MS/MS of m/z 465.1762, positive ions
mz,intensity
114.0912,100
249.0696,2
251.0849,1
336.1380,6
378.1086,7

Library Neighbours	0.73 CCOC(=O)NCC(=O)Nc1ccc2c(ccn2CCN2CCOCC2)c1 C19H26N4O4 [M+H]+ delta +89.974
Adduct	[M+H]+
Neutral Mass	464.1694
Candidate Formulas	C22H26F2N4O3S (-1.0 ppm), C17H21FN10O5 (+1.9 ppm), C28H30ClO2P (+3.7 ppm), C19H28Cl2F2N6O (+4.2 ppm), C16H25FN6O9 (+4.8 ppm); 140 CHNOPSFCl formulas within 5 ppm
Formula	C22H26F2N4O3S
Neutral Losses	C4H9NO (morpholine) to 378.1086
Smiles	O=C(CSc1nc(=O)n(CCN2CCOCC2)c2c1CCCC2)Nc1ccc(F)c(F)c1
Instrument	Orbitrap ID-X
Collision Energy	30% (normalized)
